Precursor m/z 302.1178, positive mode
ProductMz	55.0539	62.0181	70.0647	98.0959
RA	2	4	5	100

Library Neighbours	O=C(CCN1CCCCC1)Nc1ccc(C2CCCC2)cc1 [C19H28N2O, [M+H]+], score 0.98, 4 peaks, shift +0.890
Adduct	[M+H]+
Formula	C13H15N7S
Fragments	98.0959 C6H12N+; 70.0647 C4H8N+
Smiles	c1cnc(-c2nn3c(CN4CCCCC4)nnc3s2)cn1
Instrument	Orbitrap ID-X
Collision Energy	NCE 60%
